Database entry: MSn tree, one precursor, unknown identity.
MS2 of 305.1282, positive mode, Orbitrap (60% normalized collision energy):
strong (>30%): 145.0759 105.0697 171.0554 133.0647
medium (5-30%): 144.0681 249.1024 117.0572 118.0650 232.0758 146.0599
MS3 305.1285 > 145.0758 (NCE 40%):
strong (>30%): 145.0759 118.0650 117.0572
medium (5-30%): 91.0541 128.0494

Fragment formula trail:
C19H17N2O2+ -(C10H8O2)-> C9H9N2+
Adduct: [M+H]+
Formula: C19H16N2O2
Smiles: O=C(Nc1cnc2ccccc2c1)C1CCOc2ccccc21
Name: N-(quinolin-3-yl)-3,4-dihydro-2H-1-benzopyran-4-carboxamide
